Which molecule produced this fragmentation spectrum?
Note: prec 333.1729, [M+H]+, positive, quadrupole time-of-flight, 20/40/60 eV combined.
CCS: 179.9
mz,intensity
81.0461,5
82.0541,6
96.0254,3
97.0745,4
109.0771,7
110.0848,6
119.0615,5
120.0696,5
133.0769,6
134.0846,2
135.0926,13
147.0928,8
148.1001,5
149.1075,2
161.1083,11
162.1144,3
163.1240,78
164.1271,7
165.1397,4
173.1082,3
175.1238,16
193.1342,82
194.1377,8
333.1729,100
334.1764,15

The [M+H]+ assignment implies a neutral mass of 333.1729 - 1.0073 = 332.1656 Da.
42 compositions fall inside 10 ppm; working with C17H21FN4O2 (+2.3 ppm; RDBE 9).
My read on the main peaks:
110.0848 C6H10N2+, loss of C11H12FN2O2
97.0745 C5H9N2+, loss of C12H13FN2O2
82.0541 C4H6N2+, loss of C13H16FN2O2
These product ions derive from CCn1ccnc1C(NC(=O)c1ccc(F)cn1)C1CCOCC1, molecular formula C17H21FN4O2.
